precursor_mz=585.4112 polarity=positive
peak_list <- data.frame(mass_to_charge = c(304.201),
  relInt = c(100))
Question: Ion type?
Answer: [2M+Na]+
Question: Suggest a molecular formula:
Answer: C15H27N3O2
Question: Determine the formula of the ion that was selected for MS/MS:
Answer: C30H54N6NaO4+
Question: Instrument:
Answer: Bruker timsTOF Pro 2
Question: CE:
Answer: 40 eV
Question: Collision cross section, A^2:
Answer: 240.9
